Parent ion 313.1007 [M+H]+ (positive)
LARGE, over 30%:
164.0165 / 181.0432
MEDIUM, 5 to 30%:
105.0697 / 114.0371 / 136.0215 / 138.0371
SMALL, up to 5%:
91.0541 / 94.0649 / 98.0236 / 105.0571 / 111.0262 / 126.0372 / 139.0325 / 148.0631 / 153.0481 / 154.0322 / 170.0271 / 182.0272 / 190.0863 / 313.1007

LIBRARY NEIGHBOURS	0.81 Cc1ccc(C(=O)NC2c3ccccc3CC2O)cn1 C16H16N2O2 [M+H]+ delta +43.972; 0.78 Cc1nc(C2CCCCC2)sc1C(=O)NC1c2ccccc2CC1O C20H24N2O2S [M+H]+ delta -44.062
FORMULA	C17H16N2O2S
FRAGMENTS	181.0432 C8H9N2OS+, 164.0165 C8H6NOS+, 138.0371 C7H8NS+, 136.0215 C7H6NS+, 105.0697 C8H9+
SMILES	Cc1ccc(CC(=O)Nc2cc(-c3ccc(C)s3)no2)cc1
NAME	2-(4-METHYLPHENYL)-N-[3-(5-METHYLTHIOPHEN-2-YL)-1,2-OXAZOL-5-YL]ACETAMIDE
INSTRUMENT	Orbitrap ID-X
COLLISION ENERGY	30% (normalized)
